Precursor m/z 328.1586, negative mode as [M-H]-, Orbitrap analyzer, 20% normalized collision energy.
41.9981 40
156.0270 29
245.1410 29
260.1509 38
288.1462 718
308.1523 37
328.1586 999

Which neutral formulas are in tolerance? C14H21F2N5O2 (-1.4 ppm), C17H20FN5O (+2.1 ppm), C10H28N5O3PS (+2.5 ppm), C16H25ClFN3O (-3.5 ppm), C13H28FNO5S (-4.1 ppm); 17 CHNOPSFCl formulas within 5 ppm. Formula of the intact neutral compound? C14H21F2N5O2. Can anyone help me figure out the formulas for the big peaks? 308.1523 C14H19FN5O2-; 288.1462 C14H18N5O2-; 260.1509 C13H18N5O-; 41.9981 CNO-. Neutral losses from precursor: FH (hydrogen fluoride) to 308.1523. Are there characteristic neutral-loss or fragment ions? 41.9981 = cyanate. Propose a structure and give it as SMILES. CC(C)Cn1ncc(NC(=O)N2CCNC(=O)C2C)c1C(F)F.
